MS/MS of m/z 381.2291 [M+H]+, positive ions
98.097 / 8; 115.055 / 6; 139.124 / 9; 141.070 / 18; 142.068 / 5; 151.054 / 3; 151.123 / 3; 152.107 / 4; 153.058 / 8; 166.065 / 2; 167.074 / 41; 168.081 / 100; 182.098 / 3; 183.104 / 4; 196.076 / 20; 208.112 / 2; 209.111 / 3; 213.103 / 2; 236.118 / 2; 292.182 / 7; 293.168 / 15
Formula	C22H28N4O2
Groups	amide, primary amine, benzene ring, pyridine, piperidine
Smiles	Cc1ccc(-c2cncc(C(=O)N3CCCCC3CNC(=O)CCN)c2)cc1
Instrument	Bruker timsTOF Pro 2
Collision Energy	60 eV
Ccs	202.4
